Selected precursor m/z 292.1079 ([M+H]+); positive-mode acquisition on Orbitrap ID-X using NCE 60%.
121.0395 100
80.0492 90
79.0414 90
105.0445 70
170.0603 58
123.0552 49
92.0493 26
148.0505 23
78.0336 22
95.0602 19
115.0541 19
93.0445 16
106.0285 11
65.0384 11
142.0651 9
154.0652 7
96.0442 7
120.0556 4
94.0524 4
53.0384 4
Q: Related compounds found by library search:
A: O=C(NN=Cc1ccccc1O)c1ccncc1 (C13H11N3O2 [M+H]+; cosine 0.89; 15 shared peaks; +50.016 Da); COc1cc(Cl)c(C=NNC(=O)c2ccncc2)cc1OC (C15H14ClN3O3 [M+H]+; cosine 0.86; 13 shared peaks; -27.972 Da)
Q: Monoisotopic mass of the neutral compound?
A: 291.1008
Q: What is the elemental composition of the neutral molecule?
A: C17H13N3O2
Q: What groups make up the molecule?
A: amide, phenol, benzene ring, pyridine
Q: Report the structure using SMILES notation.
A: O=C(NN=Cc1c(O)ccc2ccccc12)c1ccncc1
